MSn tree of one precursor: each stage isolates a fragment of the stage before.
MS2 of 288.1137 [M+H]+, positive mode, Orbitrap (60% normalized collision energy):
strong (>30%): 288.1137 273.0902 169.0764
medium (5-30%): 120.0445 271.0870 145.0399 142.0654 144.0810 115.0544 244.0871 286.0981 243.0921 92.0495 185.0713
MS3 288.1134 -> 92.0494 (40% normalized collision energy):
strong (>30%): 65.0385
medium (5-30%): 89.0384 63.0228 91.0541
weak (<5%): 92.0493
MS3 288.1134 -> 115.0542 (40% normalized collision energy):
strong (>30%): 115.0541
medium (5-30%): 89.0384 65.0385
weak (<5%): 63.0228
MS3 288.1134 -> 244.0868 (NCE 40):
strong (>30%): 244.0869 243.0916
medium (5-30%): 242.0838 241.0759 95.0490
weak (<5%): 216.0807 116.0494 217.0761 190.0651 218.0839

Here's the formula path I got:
C18H14N3O+ -(C9H7N3O)-> C9H7+
C18H14N3O+ -(C2H4O)-> C16H10N3+
What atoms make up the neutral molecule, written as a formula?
C18H13N3O
Compound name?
Rutaecarpine
SMILES:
O=c1c2ccccc2nc2n1CCc1c-2[nH]c2ccccc12
Reported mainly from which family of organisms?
Rutaceae
